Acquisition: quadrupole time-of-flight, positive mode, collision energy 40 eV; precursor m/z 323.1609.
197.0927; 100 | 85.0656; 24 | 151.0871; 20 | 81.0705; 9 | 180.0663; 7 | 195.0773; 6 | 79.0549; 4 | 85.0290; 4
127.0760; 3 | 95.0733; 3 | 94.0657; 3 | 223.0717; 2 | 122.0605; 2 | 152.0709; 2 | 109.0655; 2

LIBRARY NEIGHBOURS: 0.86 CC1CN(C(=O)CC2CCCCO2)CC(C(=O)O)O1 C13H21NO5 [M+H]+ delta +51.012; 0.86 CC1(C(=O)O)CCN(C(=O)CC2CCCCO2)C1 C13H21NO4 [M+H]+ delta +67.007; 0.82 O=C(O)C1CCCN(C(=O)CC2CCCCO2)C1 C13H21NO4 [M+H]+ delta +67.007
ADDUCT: [M+H]+
CANDIDATE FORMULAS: C16H22N2O5 (+2.3 ppm), C9H20ClFN10 (-2.7 ppm), C14H27FN2OS2 (-3.9 ppm), C19H27ClS (+4.4 ppm); 37 CHNOPSFCl formulas within 10 ppm
FORMULA: C16H22N2O5
SMILES: O=C(O)c1cc(C2CCN(C(=O)CC3CCCCO3)CC2)no1
